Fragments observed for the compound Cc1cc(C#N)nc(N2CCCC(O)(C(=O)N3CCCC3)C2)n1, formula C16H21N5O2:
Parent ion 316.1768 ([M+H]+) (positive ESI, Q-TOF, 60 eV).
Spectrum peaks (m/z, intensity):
72.0812	8
91.0300	9
105.0454	12
118.0404	14
120.0562	17
134.0720	7
147.0670	100
159.0670	27
161.0829	34
184.0743	7
187.0981	8
199.0990	20
Ion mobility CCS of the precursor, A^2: 174.2
